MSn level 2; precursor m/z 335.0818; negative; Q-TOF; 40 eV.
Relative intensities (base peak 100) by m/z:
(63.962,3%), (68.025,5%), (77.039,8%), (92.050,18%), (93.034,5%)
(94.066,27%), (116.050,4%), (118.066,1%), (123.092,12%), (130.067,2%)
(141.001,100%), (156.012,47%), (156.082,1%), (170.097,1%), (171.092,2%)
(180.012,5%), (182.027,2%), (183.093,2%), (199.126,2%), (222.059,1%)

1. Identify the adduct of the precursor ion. [M-H]-
2. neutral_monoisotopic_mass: 336.0892
3. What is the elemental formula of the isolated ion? C14H15N4O4S-
4. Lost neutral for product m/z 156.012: C8H9N3O2
5. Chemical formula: C14H16N4O4S
6. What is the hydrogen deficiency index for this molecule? 9
7. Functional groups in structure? carboxylic acid; sulfonamide; benzene ring; piperidine
8. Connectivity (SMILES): O=C(O)c1ccccc1S(=O)(=O)N1CCCC(n2ccnn2)C1
9. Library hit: 2-{[3-(1H-1,2,3-triazol-1-yl)piperidin-1-yl]sulfonyl}benzoic acid
